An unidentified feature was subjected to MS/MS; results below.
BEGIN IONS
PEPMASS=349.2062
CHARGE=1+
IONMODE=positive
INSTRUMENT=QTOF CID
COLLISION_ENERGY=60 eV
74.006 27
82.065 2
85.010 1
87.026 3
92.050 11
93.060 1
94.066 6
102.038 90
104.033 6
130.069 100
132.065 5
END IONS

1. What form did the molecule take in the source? [M+H]+
2. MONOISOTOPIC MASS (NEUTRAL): 348.1984
3. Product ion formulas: 130.069 C6H12NS+; 102.038 C4H8NS+; 94.066 C6H8N+; 92.050 C6H6N+; 87.026 C4H7S+; 74.006 C2H4NS+
4. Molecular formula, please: C18H28N4OS
5. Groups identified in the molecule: amide; tertiary amine; thioether; pyridine; piperidine
6. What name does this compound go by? N-{1-[(pyridin-3-yl)methyl]piperidin-4-yl}-2-(thiomorpholin-4-yl)propanamide
7. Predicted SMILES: CC(C(=O)NC1CCN(Cc2cccnc2)CC1)N1CCSCC1
